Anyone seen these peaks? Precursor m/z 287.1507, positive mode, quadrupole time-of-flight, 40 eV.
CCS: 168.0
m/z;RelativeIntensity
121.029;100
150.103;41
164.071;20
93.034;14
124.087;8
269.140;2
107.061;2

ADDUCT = [M+H]+
FORMULA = C15H18N4O2
PRECURSOR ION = C15H19N4O2+
RDBE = 9
SMILES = Cc1cc(C)nc(NCCNC(=O)c2ccc(O)cc2)n1
NAME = N-{2-[(4,6-dimethylpyrimidin-2-yl)amino]ethyl}-4-hydroxybenzamide
